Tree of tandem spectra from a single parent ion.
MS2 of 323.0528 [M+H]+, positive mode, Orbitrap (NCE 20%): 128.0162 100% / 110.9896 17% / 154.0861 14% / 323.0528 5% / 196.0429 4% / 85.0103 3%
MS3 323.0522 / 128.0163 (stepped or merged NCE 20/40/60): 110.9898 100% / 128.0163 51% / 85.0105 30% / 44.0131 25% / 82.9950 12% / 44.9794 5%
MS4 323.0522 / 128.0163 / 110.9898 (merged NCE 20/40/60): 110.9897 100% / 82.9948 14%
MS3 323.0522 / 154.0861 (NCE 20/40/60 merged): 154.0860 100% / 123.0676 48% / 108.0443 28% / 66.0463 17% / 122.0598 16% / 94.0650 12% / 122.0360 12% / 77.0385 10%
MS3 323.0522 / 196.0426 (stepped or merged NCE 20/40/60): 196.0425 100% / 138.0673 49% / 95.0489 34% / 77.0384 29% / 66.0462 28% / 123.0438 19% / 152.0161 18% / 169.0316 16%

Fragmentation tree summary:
C14H15N2O3S2+, minus C9H9NO2S gives C5H6NOS+, minus H3N gives C5H3OS+
C14H15N2O3S2+, minus C6H3NOS2 gives C8H12NO2+
C14H15N2O3S2+, minus C5H5NOS gives C9H10NO2S+
Q: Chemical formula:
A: C14H14N2O3S2
Q: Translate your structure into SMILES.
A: O=C(NC(=S)Nc1ccc(OC)c(OC)c1)c1cccs1
